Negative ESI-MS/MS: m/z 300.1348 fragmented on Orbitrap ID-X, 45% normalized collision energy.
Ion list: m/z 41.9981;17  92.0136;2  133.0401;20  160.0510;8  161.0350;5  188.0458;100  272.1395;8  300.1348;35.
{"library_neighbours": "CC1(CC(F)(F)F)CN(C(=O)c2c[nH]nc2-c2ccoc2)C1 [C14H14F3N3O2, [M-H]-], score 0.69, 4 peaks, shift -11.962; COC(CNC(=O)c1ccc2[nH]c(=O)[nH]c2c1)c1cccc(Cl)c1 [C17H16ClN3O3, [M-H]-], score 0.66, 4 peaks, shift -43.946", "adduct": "[M-H]-", "neutral_mass": "301.1426", "formula": "C16H19N3O3", "fragments": "188.0458 C9H6N3O2-, 133.0401 C7H5N2O-, 41.9981 CNO-", "smiles": "c1cc(-c2cc(C(=O)N3CC(C4CCOCC4)C3)[nH]n2)co1"}
